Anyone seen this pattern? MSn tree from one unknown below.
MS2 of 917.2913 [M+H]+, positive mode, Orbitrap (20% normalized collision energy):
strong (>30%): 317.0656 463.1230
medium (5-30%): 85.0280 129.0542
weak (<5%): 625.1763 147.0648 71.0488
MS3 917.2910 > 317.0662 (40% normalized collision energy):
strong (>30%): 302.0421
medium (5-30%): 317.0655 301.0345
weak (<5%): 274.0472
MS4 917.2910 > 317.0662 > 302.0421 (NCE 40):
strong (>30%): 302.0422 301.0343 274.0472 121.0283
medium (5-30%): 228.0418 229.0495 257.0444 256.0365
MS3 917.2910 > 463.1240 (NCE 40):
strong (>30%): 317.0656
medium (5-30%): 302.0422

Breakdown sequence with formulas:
C40H53O24+ -(C18H30O13)-> C22H23O11+
FORMULA: C40H52O24
SMILES: COc1c(OC2OC(C)C(O)C(O)C2O)cc2oc(-c3ccc(O)cc3)c(OC3OC(COC4OC(C)C(O)C(O)C4O)C(O)C(O)C3OC3OC(C)C(O)C(O)C3O)c(=O)c2c1O
